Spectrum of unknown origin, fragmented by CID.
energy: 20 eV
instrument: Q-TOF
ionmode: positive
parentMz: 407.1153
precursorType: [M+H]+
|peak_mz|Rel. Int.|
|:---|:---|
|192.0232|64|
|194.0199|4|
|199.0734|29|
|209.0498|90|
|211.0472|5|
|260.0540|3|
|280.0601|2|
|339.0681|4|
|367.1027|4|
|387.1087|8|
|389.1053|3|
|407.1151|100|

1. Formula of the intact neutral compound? C19H17F3N4OS
2. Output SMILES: Cn1cc(-c2nc(C(=O)NCC3(c4cccc(C(F)(F)F)c4)CC3)cs2)cn1
